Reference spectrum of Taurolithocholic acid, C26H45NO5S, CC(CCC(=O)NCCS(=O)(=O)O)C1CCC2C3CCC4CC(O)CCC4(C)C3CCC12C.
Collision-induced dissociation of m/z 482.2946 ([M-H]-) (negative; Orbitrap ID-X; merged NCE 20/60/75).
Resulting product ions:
79.9569;95% = O3S-
80.9647;37% = HO3S-
94.9804;3% = CH3O3S-
106.9804;54% = C2H3O3S-
124.0068;51% = C2H6NO3S-
416.3169;2%
482.2946;100% = C26H44NO5S-
